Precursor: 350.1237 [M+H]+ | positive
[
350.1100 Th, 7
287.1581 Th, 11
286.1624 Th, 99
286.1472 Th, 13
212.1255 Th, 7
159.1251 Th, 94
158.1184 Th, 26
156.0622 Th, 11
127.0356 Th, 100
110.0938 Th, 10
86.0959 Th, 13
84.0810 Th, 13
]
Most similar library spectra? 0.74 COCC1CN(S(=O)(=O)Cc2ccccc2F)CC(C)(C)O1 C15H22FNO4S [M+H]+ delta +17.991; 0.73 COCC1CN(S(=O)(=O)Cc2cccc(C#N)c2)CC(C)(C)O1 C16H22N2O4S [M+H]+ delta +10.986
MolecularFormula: C15H21F2NO4S
Label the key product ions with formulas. 159.1251 C8H17NO2+, 158.1184 C8H16NO2+, 127.0356 C7H5F2+
What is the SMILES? C1(COC)CN(S(=O)(=O)Cc2c(F)cccc2F)CC(C)(C)O1
Which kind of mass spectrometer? Bruker timsTOF Pro 2
CE: 20 eV
Collision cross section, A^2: 170.8
